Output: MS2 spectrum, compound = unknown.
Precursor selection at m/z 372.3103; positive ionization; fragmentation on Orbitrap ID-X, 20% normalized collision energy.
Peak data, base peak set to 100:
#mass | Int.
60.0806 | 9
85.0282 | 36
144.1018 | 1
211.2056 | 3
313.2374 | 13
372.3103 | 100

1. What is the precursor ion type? [M]+
2. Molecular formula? C21H42NO4+
3. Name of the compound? Tetradecanoylcarnitine
4. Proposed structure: CCCCCCCCCCCCCC(=O)OC(CC(=O)O)C[N+](C)(C)C
